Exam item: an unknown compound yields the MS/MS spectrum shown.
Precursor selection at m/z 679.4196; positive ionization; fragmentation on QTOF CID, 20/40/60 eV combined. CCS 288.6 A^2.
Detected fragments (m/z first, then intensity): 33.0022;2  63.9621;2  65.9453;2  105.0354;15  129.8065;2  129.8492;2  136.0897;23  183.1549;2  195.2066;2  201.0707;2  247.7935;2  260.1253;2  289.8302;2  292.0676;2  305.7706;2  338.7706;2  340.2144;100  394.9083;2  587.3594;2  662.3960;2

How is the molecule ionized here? [2M+H]+. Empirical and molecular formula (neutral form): C19H25N5O. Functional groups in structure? amide; secondary amine; benzene ring; piperidine; piperazine; pyrazole. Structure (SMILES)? O=C(c1ccccc1)N1CCCC(c2cc(N3CCNCC3)[nH]n2)C1. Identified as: 1-[3-(1-benzoylpiperidin-3-yl)-1H-pyrazol-5-yl]piperazine.
